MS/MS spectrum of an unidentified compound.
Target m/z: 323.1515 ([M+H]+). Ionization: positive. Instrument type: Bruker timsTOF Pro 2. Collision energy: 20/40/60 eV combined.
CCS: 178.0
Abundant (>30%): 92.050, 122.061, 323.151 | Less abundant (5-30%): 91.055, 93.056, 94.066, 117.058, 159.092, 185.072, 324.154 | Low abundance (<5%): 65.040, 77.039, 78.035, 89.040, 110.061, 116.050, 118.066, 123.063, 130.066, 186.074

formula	C18H18N4O2
smiles	COc1ncccc1CNC(=O)c1cc(C)n(-c2ccccc2)n1
